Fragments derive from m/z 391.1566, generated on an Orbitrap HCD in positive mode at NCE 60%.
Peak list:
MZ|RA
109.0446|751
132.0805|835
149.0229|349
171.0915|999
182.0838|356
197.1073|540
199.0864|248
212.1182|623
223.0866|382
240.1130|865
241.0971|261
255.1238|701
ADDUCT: [M+H]+
FORMULA: C22H19FN4O2
SMILES: Cc1ccc(-n2nc3c(=O)n(CC(=O)c4ccc(F)cc4)nc(C)c3c2C)cc1
